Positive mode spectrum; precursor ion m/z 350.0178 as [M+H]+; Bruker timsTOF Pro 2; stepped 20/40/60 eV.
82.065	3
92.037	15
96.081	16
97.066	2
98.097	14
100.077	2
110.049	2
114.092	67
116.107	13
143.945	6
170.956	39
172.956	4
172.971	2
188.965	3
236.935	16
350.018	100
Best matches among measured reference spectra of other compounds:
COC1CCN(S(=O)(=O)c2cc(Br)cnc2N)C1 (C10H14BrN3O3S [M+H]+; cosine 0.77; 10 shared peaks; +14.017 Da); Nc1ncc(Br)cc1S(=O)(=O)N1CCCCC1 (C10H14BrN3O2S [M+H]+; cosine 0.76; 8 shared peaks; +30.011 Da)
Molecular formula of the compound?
C11H16BrN3O3S
Ion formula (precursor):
C11H17BrN3O3S+
Product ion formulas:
236.935 C5H6BrN2O2S+, 170.956 C5H4BrN2+, 114.092 C6H12NO+, 96.081 C6H10N+, 92.037 C5H4N2+
SMILES:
CC1CN(S(=O)(=O)c2cc(Br)cnc2N)CC1CO
